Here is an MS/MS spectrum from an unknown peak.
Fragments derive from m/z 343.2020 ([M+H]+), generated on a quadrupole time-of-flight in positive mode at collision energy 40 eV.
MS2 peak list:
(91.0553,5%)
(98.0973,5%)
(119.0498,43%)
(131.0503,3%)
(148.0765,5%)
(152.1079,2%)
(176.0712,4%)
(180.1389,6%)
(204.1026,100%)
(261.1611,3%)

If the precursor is [M+H]+, then M = 343.2020 - 1.0073 = 342.1947 Da.
38 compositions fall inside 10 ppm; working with C20H26N2O3 (+1.1 ppm; RDBE 9).
Here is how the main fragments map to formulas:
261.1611 C15H21N2O2+, loss of C5H6O
204.1026 C12H14NO2+, loss of C8H13NO
180.1389 C11H18NO+, loss of C9H9NO2
176.0712 C10H10NO2+, loss of C10H17NO
148.0765 C9H10NO+, loss of C11H17NO2
131.0503 C9H7O+, loss of C11H20N2O2
119.0498 C8H7O+, loss of C12H20N2O2
98.0973 C6H12N+, loss of C14H15NO3
91.0553 C7H7+, loss of C13H20N2O3; benzyl/tropylium
Confirmed: C1CC1N(CCCNC(=O)C1COc2ccccc21)C(=O)C1CCC1 (C20H26N2O3).
